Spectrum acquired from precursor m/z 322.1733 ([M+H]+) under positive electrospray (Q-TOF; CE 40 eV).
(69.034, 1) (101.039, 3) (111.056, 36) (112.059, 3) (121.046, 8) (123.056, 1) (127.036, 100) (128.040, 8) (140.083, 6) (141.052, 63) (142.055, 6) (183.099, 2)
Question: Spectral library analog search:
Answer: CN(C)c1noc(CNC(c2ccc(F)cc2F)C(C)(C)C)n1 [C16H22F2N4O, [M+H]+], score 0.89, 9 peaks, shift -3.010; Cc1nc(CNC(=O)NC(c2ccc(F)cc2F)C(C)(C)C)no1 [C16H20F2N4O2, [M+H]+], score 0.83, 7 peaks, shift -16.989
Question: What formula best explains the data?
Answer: C17H21F2N3O
Question: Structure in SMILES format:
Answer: CC(C)(C)C(NCc1nnc(C2CC2)o1)c1ccc(F)cc1F
Question: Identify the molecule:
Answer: [(5-cyclopropyl-1,3,4-oxadiazol-2-yl)methyl][1-(2,4-difluorophenyl)-2,2-dimethylpropyl]amine
